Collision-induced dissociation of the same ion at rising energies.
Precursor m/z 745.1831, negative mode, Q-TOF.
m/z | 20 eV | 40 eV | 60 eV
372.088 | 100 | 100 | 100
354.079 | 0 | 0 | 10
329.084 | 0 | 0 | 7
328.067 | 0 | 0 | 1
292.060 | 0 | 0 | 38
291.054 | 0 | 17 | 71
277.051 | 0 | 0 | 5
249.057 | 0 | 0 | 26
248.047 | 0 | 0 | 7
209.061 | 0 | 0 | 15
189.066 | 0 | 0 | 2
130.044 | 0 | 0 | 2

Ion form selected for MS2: [2M-H]-. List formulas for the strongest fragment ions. 372.088 C22H14NO5-; 292.060 C17H10NO4-; 249.057 C16H9O3-. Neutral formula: C22H15NO5. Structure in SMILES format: O=C1c2oc3ccccc3c(=O)c2C(c2cccc(O)c2)N1Cc1ccco1. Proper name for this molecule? 2-[(furan-2-yl)methyl]-1-(3-hydroxyphenyl)-1H,2H,3H,9H-chromeno[2,3-c]pyrrole-3,9-dione.
